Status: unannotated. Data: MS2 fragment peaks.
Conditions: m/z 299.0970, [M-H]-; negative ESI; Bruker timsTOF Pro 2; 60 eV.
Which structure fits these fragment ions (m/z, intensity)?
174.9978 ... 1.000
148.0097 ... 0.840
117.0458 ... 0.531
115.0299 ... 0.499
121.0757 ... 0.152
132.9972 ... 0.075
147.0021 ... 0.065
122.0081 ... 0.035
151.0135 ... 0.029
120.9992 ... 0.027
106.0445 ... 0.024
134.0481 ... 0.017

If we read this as [M-H]-, the neutral should be 299.0970 + 1.0073 = 300.1043 Da.
With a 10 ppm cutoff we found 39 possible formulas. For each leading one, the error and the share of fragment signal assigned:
C14H18ClFN2O2 +0.6 ppm, 62%
C15H16N4OS -0.7 ppm, 91%
C13H18FN2O3P +1.2 ppm, 62%
C12H17FN4O2S -4.5 ppm, 92%
C13H21N2O2PS -6.2 ppm, 90%
Fragment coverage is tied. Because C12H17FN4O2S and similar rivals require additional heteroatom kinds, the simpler C15H16N4OS is chosen (-0.7 ppm; RDBE 10).
Major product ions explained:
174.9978 C8H3N2OS-, loss of C7H12N2
148.0097 C7H4N2S-, loss of C8H11N2O
147.0021 C7H3N2S-, loss of C8H12N2O
132.9972 C7H3NS-, loss of C8H12N3O
121.0757 C7H9N2-, loss of C8H6N2OS
117.0458 C7H5N2-, loss of C8H10N2OS
115.0299 C7H3N2-, loss of C8H12N2OS
Assigned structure Cc1n[nH]c(C)c1C(C)C(=O)Nc1ccc2sncc2c1; molecular formula C15H16N4OS.
